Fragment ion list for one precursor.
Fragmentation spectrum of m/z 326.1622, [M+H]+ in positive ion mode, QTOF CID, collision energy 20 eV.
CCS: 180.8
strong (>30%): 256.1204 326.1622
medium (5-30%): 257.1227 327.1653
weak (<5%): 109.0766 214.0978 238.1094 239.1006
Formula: C17H19N5O2
Smiles: CC(C)c1nc(C2CCCN(C(=O)c3ccc(C#N)cn3)C2)no1
